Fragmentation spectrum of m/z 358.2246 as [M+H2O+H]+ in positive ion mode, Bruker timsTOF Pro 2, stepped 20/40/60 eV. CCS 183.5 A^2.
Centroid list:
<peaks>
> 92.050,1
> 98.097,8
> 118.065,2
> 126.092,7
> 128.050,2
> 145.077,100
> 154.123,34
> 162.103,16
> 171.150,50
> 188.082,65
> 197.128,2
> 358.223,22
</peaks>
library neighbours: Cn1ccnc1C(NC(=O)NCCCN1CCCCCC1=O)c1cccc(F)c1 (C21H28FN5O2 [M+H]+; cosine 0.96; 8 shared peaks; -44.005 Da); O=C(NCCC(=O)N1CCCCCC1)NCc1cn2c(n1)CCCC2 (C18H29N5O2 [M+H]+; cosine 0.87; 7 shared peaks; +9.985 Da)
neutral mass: 339.2059
formula: C19H25N5O
smiles: CC(C)n1nccc1C1OCCC1NCc1nc2ccccc2n1C
name: (2S,3S)-N-[(1-methyl-1H-1,3-benzodiazol-2-yl)methyl]-2-[1-(propan-2-yl)-1H-pyrazol-5-yl]oxolan-3-amine
